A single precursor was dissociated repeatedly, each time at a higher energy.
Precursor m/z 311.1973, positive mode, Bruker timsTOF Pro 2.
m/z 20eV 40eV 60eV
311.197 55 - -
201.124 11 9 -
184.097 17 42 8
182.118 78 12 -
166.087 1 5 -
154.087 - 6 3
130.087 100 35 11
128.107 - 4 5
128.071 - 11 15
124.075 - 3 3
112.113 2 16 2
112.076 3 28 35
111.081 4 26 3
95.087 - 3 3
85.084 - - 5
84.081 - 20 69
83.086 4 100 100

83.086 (C6H11+) becomes the base peak at high energy, while 130.087 (C6H12NO2+) holds that role at low energy.
{"adduct": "[M+H]+", "formula": "C16H26N2O4", "smiles": "O=C(O)C1CCCN(C(=O)CCNC(=O)C2CCCCC2)C1"}
